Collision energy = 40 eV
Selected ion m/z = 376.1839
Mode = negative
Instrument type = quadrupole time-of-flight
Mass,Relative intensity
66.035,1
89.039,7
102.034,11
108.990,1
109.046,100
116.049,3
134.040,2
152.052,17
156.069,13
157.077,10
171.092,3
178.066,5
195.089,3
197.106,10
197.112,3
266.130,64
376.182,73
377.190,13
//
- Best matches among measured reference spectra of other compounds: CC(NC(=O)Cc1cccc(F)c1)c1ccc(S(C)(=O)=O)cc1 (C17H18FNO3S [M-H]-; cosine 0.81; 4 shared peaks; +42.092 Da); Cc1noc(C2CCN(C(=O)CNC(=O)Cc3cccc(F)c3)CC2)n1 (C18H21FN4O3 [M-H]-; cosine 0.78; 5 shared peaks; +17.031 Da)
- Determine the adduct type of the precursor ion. [M-H]-
- Possible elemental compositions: C20H25F2N3O2 (-0.8 ppm), C23H24FN3O (+2.2 ppm), C13H25F2N9S (-2.6 ppm), C15H28FN5O3S (+3.9 ppm); 54 CHNOPSFCl formulas within 10 ppm
- Determine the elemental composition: C23H24FN3O
- Assigned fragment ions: 266.130 C16H16N3O-, 178.066 C13H8N-, 157.077 C10H9N2-, 156.069 C10H8N2-, 152.052 C8H7FNO-, 109.046 C7H6F-, 102.034 C7H4N-, 89.039 C7H5-
- Structural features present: amide; tertiary amine; nitrile; benzene ring; piperidine; pyrrolidine; aryl fluoride
- What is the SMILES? Fc1ccc(C(=O)NC2CC3CCC(C2)N3Cc2ccc(C#N)cc2)c(C)c1
